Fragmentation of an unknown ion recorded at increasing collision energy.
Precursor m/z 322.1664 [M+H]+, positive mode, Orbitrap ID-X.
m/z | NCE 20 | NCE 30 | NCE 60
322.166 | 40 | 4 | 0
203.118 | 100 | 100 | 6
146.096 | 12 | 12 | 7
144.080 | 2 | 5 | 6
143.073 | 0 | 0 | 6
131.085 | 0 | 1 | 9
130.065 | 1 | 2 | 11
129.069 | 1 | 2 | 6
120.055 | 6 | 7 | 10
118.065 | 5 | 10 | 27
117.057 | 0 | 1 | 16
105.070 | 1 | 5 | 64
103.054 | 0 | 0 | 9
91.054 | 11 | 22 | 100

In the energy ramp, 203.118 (C12H15N2O+) starts as the base peak and 91.054 (C7H7+) ends as it.
{"formula": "C18H19N5O", "smiles": "CCC(Cc1ccccc1)=NNC(=O)Cn1nc2ccccc2n1"}
